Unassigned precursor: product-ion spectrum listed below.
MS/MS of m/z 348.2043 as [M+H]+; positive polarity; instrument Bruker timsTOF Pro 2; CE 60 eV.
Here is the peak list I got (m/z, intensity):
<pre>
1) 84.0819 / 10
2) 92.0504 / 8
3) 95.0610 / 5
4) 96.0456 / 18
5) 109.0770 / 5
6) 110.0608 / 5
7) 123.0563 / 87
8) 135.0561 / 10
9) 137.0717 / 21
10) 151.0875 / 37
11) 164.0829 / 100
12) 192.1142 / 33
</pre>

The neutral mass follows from [M+H]+ as 348.2043 - 1.0073 = 347.1970 Da.
There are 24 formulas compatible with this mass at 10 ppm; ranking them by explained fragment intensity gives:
C14H26FN5O4 +0.4 ppm, 100%
C17H25N5O3 +3.7 ppm, 100%
C11H26N9O2P +6.7 ppm, 100%
C12H23F2N9O -6.7 ppm, 100%
C22H25N3O -7.9 ppm, 100%
NOTE: C17H25N5O3 and C22H25N3O tie on coverage -> reporting C17H25N5O3 (+3.7 ppm, RDBE 8)
Going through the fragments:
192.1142 C10H14N3O+, loss of C7H12N2O2
164.0829 C8H10N3O+, loss of C9H16N2O2
151.0875 C8H11N2O+, loss of C9H15N3O2
137.0717 C7H9N2O+, loss of C10H17N3O2
135.0561 C7H7N2O+, loss of C10H19N3O2
123.0563 C6H7N2O+, loss of C11H19N3O2
96.0456 C5H6NO+, loss of C12H20N4O2
Annotated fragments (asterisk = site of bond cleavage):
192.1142 *CN1CCc2ncnc(OCC)c2C1
123.0563 *c1ncnc(OCC)c1*
96.0456 *CCCCNC(*)=O
So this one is 2-{4-ethoxy-5H,6H,7H,8H-pyrido[4,3-d]pyrimidin-6-yl}-N-(2-oxoazepan-3-yl)acetamide, C17H25N5O3, with SMILES CCOc1ncnc2c1CN(CC(=O)NC1CCCCNC1=O)CC2.
